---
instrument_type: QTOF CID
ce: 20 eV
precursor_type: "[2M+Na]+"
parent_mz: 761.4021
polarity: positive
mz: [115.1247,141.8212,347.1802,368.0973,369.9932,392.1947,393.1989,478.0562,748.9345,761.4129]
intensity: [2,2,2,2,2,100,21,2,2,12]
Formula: C21H27N3O3
Groups: carboxylic acid, amide, benzene ring, piperidine, pyrazole
Smiles: c1ccc(C(=O)N2CCCCC2CCC(=O)O)cc1Cn1nc(C)cc1C
